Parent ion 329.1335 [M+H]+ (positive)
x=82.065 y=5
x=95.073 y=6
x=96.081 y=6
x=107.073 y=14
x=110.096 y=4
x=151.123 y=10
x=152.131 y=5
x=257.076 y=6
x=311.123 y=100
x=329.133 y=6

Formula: C15H21FN2O3S
Fragments: 311.123 C15H20FN2O2S+, 257.076 C11H14FN2O2S+, 152.131 C9H16N2+, 151.123 C9H15N2+, 107.073 C7H9N+, 96.081 C6H10N+, 95.073 C6H9N+, 82.065 C5H8N+
Smiles: O=S(=O)(c1cccc(F)c1)N1CCN(CC(O)C2CC2)CC1
Instrument: Orbitrap ID-X
Collision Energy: NCE 30
